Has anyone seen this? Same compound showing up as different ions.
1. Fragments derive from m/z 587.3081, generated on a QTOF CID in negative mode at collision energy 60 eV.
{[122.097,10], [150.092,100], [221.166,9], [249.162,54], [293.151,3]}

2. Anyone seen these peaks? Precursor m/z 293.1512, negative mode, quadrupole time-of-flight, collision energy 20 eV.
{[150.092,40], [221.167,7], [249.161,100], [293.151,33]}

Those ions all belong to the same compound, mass 294.1577 from 587.3081 as [2M-H]-, 294.1585 from 293.1512 as [M-H]-.
Formula: C15H22N2O4
Fragments: from the [2M-H]- precursor, 293.151 C15H21N2O4-, 249.162 C14H21N2O2-, 221.166 C13H21N2O-, 150.092 C9H12NO-, 122.097 C8H12N-
Smiles: CC(C)Cc1cc(C(=O)NC(C(=O)O)C(C)C)cc(O)n1
Name: (2R)-2-{[2-hydroxy-6-(2-methylpropyl)pyridin-4-yl]formamido}-3-methylbutanoic acid
